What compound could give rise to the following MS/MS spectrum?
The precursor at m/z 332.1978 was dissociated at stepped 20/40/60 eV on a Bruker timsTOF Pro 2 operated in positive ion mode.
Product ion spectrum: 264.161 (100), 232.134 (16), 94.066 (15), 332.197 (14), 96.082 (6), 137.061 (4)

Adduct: [M+H]+
Neutral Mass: 331.1896
Precursor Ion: C18H26N3O3+
Fragments: 264.161 C15H22NO3+; 232.134 C14H18NO2+; 137.061 C8H9O2+; 96.082 C6H10N+; 94.066 C6H8N+
Formula: C18H25N3O3
Rdbe: 8
Groups: methoxy; tertiary amine; benzene ring; pyrrolidine; imidazole
Smiles: CCOc1ccccc1OCCN1CC(OC)CC1c1ncc[nH]1
